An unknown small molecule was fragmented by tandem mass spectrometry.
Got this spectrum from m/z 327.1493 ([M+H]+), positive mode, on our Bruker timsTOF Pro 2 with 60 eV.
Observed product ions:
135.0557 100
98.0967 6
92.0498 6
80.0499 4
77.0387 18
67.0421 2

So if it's [M+H]+, the molecule itself is 327.1493 - 1.0073 = 326.1420 Da.
formula_candidates=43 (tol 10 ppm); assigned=C14H22N4O3S; error=+2.3 ppm; rdbe=6
Product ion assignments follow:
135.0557 C7H7N2O+, loss of C7H16N2O2S
98.0967 C6H12N+, loss of C8H11N3O3S
92.0498 C6H6N+, loss of C8H17N3O3S
80.0499 C5H6N+, loss of C9H17N3O3S
77.0387 C6H5+, loss of C8H18N4O3S
Fragments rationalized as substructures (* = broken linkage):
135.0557 *C(=O)c1n[nH]c2c1CCC2
98.0967 *CC1CCN(*)CC1
80.0499 *C1CCN(*)CC1
What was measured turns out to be CS(=O)(=O)NCC1CCN(C(=O)c2n[nH]c3c2CCC3)CC1, i.e. C14H22N4O3S.
